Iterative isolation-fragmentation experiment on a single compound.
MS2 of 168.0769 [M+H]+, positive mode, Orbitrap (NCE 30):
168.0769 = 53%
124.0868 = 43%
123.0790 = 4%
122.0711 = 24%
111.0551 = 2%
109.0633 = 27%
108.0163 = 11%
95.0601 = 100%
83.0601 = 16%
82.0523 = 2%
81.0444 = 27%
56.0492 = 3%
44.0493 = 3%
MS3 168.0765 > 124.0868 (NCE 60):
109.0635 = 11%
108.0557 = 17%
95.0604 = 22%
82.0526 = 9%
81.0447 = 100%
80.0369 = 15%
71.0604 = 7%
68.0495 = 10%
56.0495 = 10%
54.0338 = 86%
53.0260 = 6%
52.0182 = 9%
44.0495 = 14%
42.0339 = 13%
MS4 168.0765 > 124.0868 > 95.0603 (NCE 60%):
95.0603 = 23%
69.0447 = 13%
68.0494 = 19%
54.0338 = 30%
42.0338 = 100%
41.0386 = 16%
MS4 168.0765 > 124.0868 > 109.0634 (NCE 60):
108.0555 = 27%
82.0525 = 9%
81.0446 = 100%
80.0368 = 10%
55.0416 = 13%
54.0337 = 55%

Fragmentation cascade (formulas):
C7H10N3O2+ -(CO2)-> C6H10N3+ -(CH3N)-> C5H7N2+
C7H10N3O2+ -(CO2)-> C6H10N3+ -(CH3)-> C5H7N3+
FORMULA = C7H9N3O2
NAME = 2-[methyl(pyrazin-2-yl)amino]acetic acid
SMILES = CN(CC(=O)O)c1cnccn1
